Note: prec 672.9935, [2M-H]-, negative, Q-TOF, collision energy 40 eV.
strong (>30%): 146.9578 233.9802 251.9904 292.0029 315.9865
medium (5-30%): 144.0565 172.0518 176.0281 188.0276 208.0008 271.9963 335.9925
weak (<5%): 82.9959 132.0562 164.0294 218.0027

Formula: C10H9F2N3O4S2
Precursor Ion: C20H17F4N6O8S4-
Fragments: 251.9904 C9H6N3O2S2-; 146.9578 C4H3O2S2-
Smiles: Cc1[nH]nc(C(F)F)c1NS(=O)(=O)c1csc(C(=O)O)c1
Name: 4-{[3-(difluoromethyl)-5-methyl-1H-pyrazol-4-yl]sulfamoyl}thiophene-2-carboxylic acid
